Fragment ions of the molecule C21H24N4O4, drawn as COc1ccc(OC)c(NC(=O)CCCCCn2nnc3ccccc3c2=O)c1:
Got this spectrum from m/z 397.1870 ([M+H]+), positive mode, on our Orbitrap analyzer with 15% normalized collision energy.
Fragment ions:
69.0698 (22), 96.0807 (150), 154.0862 (231), 216.1021 (164), 232.1335 (31), 249.1598 (999), 250.1439 (568), 256.0970 (135)
